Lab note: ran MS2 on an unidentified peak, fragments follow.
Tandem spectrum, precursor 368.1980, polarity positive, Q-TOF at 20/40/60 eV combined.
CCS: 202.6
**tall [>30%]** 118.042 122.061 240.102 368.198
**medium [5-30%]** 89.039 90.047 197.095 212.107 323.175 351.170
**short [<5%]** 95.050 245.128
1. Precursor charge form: [M+H]+
2. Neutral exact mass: 367.1896
3. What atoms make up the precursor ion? C21H26N3O3+
4. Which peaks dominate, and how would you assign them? 351.170 C21H23N2O3+; 240.102 C15H14NO2+; 212.107 C14H14NO+; 122.061 C7H8NO+; 90.047 C7H6+
5. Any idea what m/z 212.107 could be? C14H14NO+
6. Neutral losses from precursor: H3N (ammonia) to 351.170
7. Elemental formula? C21H25N3O3
8. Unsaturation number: 11
9. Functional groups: amide, methoxy, tertiary amine, benzene ring, piperidine
10. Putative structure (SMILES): COc1ccc(NC(=O)c2ccc(CN3CCCC(C(N)=O)C3)cc2)cc1
